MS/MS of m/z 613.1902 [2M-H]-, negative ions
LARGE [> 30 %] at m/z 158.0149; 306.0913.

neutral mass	307.0991
formula	C14H17N3O3S
instrument	Bruker timsTOF Pro 2
collision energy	stepped 20/40/60 eV
ccs	234.6
